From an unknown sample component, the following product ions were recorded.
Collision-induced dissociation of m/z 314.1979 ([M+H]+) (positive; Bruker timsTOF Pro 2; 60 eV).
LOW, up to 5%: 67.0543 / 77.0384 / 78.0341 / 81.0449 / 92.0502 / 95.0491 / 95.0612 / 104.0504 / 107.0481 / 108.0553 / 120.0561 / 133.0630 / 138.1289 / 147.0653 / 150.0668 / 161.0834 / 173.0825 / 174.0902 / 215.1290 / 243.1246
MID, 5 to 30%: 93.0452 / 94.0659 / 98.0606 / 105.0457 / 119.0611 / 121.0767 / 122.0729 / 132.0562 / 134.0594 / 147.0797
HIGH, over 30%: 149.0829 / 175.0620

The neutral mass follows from [M+H]+ as 314.1979 - 1.0073 = 313.1906 Da.
With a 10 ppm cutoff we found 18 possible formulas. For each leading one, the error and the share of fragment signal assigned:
C17H23N5O +1.2 ppm, 99%
C14H24FN5O2 -2.5 ppm, 77%
C15H28N3O2P -4.1 ppm, 79%
C14H27N5OS -9.6 ppm, 77%
Given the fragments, C17H23N5O is the most plausible formula (+1.2 ppm; RDBE 9).
Subformula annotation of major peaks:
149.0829 C7H9N4+, loss of C10H15NO
147.0797 C10H11O+, loss of C7H13N5
134.0594 C8H8NO+, loss of C9H16N4
121.0767 C7H9N2+, loss of C10H15N3O
105.0457 C6H5N2+, loss of C11H19N3O
98.0606 C5H8NO+, loss of C12H16N4
94.0659 C6H8N+, loss of C11H16N4O
Proposed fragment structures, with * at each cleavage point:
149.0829 *Nc1ccnc2c1cnn2C
98.0606 *C(=O)N1CCCC1
These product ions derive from Cn1ncc2c(NC3CCC(C(=O)N4CCCC4)C3)ccnc21, molecular formula C17H23N5O.
